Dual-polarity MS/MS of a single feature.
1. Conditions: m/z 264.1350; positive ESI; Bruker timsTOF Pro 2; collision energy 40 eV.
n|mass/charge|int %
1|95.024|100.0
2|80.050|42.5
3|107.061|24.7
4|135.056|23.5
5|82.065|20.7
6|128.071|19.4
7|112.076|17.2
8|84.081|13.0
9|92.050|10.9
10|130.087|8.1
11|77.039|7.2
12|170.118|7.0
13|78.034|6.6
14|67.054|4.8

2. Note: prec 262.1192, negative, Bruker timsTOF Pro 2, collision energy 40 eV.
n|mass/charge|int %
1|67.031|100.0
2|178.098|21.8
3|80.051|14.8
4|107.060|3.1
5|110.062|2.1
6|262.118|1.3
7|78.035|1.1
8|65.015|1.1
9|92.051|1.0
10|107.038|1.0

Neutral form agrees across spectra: 263.1277 from 264.1350 as [M+H]+; 263.1265 from 262.1192 as [M-H]-.
1. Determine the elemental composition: C13H17N3O3
2. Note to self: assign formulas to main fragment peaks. from the [M-H]- precursor, 178.098 C9H12N3O-, 107.060 C6H7N2-, 80.051 C5H6N-, 67.031 C3H3N2-
3. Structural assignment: O=C(O)C1CCN(C(=O)c2ccnn2C2CC2)CC1
